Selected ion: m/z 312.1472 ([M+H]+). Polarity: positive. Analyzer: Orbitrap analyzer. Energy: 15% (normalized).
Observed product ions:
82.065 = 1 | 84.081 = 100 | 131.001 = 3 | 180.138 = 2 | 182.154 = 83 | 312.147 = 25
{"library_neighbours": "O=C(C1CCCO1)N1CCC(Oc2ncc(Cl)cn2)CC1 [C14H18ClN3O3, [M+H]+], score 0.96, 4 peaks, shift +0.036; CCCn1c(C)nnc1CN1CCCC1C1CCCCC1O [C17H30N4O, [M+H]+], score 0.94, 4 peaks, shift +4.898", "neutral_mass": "311.1401", "formula": "C15H22ClN3O2", "precursor_ion": "C15H23ClN3O2+", "fragments": "182.154 C11H20NO+; 131.001 C4H4ClN2O+; 84.081 C5H10N+", "smiles": "CC(C)(C)CC(=O)N1CCC(Oc2ncc(Cl)cn2)CC1"}
